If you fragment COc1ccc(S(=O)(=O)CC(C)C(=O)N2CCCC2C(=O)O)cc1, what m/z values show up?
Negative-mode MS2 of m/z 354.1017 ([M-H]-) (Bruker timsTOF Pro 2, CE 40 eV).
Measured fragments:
LARGE, above 30% of base peak: 107.0495 [C7H7O-] 171.0122 [C7H7O3S-]. MEDIUM, 5-30%: 155.9890 [C6H4O3S-]. SMALL, below 5%: 92.0261 [C6H4O-] 108.0213 [C6H4O2-] 182.0827 [C9H12NO3-].
